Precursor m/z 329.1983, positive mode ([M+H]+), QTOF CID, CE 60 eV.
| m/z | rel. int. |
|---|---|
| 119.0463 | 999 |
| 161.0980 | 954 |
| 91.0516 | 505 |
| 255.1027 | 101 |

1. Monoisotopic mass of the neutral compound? 328.1899
2. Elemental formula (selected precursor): C18H25N4O2+
3. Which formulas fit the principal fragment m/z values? 255.1027 C14H13N3O2+; 161.0980 C11H13O+
4. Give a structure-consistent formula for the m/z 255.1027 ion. C14H13N3O2+
5. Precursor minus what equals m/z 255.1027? C4H12N
6. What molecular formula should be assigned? C18H24N4O2
7. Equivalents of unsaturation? 9
8. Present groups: methoxy, tertiary amine, benzene ring, pyrrolidine
9. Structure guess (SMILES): COC1CC(c2ncn[nH]2)N(Cc2cccc3c2OC(C)(C)C3)C1
